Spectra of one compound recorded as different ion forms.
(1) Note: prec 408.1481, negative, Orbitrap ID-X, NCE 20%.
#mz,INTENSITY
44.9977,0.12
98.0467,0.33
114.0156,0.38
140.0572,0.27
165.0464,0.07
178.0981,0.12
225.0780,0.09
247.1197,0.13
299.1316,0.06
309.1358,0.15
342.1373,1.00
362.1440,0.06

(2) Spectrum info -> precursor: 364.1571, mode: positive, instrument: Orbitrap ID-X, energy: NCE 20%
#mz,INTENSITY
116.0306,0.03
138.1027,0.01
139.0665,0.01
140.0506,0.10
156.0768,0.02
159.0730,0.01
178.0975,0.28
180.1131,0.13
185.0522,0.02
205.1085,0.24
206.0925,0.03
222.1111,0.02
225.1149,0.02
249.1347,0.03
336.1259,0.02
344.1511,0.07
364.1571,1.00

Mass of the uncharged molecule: 363.1499 from 408.1481 as [M+HCOO]-, 363.1498 from 364.1571 as [M+H]+.
Q: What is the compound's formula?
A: C17H19F2N5O2
Q: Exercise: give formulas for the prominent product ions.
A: from the [M+H]+ precursor, 344.1511 C17H19FN5O2+; 249.1347 C12H17N4O2+; 205.1085 C10H13N4O+; 180.1131 C9H14N3O+; 178.0975 C9H12N3O+
Q: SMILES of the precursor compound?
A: CCn1nc2c(cc1=O)CN(C(=O)NC(C)c1c(F)cncc1F)CC2
